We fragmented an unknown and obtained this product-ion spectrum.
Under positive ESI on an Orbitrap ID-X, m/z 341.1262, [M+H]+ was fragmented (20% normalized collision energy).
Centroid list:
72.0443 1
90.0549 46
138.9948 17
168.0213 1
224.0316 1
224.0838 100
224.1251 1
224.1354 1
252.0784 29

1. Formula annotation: C16H21ClN2O4
2. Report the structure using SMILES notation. CC(C)CC(NC(=O)c1ccc(Cl)cc1)C(=O)NCCC(=O)O
